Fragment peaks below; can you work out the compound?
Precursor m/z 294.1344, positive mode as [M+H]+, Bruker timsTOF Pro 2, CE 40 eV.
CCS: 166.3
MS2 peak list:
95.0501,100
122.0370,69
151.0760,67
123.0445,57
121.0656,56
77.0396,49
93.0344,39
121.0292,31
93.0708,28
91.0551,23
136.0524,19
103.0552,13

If [M+H]+ is correct, the neutral compound is 294.1344 - 1.0073 = 293.1271 Da.
Exam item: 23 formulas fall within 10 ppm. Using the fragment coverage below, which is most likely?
C15H19NO5 +2.7 ppm, 100%
C13H16FN5O2 -5.7 ppm, 100%
C14H20N3O2P -7.5 ppm, 100%
C15H20ClN3O -8.1 ppm, 100%
Candidate C15H19NO5 preferred (+2.7 ppm, RDBE 7); candidates such as C13H16FN5O2 achieve the same coverage only with more heteroatom kinds.
Annotated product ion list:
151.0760 C9H11O2+, loss of C6H9NO3
123.0445 C7H7O2+, loss of C8H13NO3
122.0370 C7H6O2+, loss of C8H14NO3
121.0656 C8H9O+, loss of C7H11NO4
95.0501 C6H7O+, loss of C9H13NO4
93.0344 C6H5O+, loss of C9H15NO4
77.0396 C6H5+, loss of C9H15NO5; phenyl
It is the C15H19NO5 compound drawn as COc1ccccc1OC(C)C(=O)NC(C(=O)O)C1CC1.
